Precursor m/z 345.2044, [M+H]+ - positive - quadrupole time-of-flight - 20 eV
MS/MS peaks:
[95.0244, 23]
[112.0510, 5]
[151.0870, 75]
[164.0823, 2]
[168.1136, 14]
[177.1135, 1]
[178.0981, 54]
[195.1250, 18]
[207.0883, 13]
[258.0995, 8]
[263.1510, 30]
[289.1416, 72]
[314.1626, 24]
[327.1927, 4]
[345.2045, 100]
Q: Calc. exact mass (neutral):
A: 344.1961
Q: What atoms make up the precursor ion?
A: C17H25N6O2+
Q: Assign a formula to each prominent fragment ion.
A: 314.1626 C16H20N5O2+; 289.1416 C13H17N6O2+; 263.1510 C13H19N4O2+; 178.0981 C9H12N3O+; 151.0870 C8H11N2O+
Q: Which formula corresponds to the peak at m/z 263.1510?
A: C13H19N4O2+
Q: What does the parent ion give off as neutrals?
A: CH5N (methylamine) to 314.1626, C4H8 (butene) to 289.1416
Q: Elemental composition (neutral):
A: C17H24N6O2
Q: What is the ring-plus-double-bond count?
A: 9
Q: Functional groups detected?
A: amide; lactam; pyrazole
Q: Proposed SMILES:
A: N(C(=O)c1cnn(C(C)(C)C)c1)C1CC(=O)N(C)C1c1ccnn1C
Q: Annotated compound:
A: 1-tert-butyl-N-[(2R,3R)-1-methyl-2-(1-methyl-1H-pyrazol-5-yl)-5-oxopyrrolidin-3-yl]-1H-pyrazole-4-carboxamide
